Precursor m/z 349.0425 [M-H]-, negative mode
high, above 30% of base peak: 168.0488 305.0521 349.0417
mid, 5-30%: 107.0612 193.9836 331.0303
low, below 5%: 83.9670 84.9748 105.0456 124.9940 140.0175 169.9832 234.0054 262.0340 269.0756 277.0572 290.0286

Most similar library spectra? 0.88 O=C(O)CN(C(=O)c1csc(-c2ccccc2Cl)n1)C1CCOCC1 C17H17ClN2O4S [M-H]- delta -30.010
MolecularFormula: C16H15ClN2O3S
What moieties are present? carboxylic acid, amide, benzene ring, pyrrolidine, thiazole, aryl chloride
Exam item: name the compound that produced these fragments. 1-[2-(4-chlorophenyl)-1,3-thiazole-4-carbonyl]-2-methylpyrrolidine-2-carboxylic acid
Connectivity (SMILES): CC1(C(=O)O)CCCN1C(=O)c1csc(-c2ccc(Cl)cc2)n1
Instrument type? Bruker timsTOF Pro 2
CE: stepped 20/40/60 eV
CCS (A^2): 184.3
